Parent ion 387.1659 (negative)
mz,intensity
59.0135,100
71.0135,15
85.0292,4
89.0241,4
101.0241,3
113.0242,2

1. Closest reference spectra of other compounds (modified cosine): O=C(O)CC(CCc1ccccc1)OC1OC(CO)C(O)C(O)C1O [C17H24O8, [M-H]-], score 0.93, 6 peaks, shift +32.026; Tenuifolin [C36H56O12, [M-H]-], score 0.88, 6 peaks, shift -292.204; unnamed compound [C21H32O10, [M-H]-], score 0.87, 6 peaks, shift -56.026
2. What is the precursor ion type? [M-H]-
3. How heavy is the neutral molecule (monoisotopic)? 388.1733
4. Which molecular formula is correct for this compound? C18H28O9
5. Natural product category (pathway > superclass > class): Fatty acids / Fatty acyl glycosides
6. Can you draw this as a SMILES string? O=C(O)CC1CCC(=O)C1CC=CCCOC1OC(CO)C(O)C(O)C1O
7. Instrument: Orbitrap ID-X
8. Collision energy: NCE 60%
